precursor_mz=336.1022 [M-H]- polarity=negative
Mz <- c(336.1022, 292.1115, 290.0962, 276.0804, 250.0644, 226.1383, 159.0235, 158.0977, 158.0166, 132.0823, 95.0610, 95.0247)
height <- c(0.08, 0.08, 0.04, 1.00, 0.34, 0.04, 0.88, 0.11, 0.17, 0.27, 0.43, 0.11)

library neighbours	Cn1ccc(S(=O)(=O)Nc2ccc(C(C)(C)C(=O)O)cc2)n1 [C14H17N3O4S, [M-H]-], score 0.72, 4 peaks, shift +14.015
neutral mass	337.1096
candidate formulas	C15H19N3O4S (-0.4 ppm), C11H23F3NO3PS (+1.9 ppm), C23H15NO2 (-2.4 ppm), C8H19ClF3N7S (+9.3 ppm); 68 CHNOPSFCl formulas within 10 ppm
formula	C15H19N3O4S
rdbe	8
smiles	Cc1nc(S(=O)(=O)Nc2ccc(C(C)CC(=O)O)cc2)cn1C
name	3-[4-(1,2-dimethyl-1H-imidazole-4-sulfonamido)phenyl]butanoic acid
instrument	Bruker timsTOF Pro 2
collision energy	40 eV
ccs	180.0
